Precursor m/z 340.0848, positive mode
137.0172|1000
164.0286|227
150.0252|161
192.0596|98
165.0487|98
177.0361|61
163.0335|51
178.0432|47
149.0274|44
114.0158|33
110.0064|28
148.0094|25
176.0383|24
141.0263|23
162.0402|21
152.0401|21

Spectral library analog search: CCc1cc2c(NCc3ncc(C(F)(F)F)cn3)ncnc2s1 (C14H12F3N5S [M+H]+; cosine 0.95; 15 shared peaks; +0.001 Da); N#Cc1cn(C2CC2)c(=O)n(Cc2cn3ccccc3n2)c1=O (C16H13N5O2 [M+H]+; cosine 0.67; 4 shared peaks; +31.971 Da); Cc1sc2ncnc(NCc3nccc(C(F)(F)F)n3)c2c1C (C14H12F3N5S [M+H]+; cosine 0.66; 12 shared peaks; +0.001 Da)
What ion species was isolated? [M+H]+
Formulas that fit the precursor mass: C13H11F2N5O4 (-1.1 ppm), C13H15Cl2N7 (+2.7 ppm), C14H12F3N5S (+2.9 ppm), C11H10F5N5O2 (+6.1 ppm); 88 CHNOPSFCl formulas within 10 ppm
Composition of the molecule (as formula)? C14H12F3N5S
Note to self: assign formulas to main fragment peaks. 192.0596 C9H10N3S+; 178.0432 C8H8N3S+; 165.0487 C8H9N2S+; 164.0286 C7H6N3S+; 163.0335 C8H7N2S+; 137.0172 C6H5N2S+; 114.0158 C5H2F2N+
Can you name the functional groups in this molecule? thiophene; pyrimidine; trifluoromethyl
Name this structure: 6-ethyl-N-{[4-(trifluoromethyl)pyrimidin-2-yl]methyl}thieno[2,3-d]pyrimidin-4-amine
Predicted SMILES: CCc1cc2c(NCc3nccc(C(F)(F)F)n3)ncnc2s1
MS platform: Bruker timsTOF Pro 2
Which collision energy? 60 eV
CCS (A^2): 174.4
